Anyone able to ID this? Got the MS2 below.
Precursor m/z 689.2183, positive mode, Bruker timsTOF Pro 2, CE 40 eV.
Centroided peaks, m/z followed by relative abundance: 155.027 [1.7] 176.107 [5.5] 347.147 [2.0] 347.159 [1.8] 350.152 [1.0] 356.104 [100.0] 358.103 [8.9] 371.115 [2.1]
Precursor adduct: [2M+Na]+. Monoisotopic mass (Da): 333.1147. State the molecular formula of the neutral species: C16H19N3O3S. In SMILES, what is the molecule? CS(C)(=O)=NC(=O)c1ccc(NC(=O)C2(C#N)CCCC2)cc1.
